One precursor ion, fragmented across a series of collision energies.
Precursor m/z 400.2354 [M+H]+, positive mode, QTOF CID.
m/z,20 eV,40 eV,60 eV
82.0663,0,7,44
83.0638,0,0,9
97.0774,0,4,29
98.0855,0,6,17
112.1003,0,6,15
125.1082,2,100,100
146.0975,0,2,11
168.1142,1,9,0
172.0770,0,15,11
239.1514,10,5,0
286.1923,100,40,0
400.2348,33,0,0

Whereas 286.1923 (C17H24N3O+) is the most intense fragment under gentle conditions, 125.1082 (C7H13N2+) prevails under harsh ones.
FORMULA: C21H29N5O3
SMILES: COCc1noc(C(C)N2CCN(CC(=O)N3CCCc4ccccc43)CC2)n1
